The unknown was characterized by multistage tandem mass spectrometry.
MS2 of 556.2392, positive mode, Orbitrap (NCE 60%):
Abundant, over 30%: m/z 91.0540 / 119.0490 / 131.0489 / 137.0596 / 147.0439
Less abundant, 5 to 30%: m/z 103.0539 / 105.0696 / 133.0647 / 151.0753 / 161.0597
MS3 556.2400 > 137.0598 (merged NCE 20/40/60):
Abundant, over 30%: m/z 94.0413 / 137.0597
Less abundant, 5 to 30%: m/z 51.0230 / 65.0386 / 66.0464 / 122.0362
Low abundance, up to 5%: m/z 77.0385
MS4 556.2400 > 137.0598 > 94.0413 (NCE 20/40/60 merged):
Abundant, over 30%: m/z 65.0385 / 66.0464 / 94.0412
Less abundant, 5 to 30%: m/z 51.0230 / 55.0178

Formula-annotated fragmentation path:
C26H38NO12+ -(C18H29NO10)-> C8H9O2+ -(C2H3O)-> C6H6O+
Which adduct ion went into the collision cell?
[M+NH4]+
Elemental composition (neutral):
C26H34O12
SMILES:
COc1ccc(C(OC2OC(CO)C(O)C(O)C2O)C(CO)Oc2ccc(C=CCO)cc2OC)cc1O
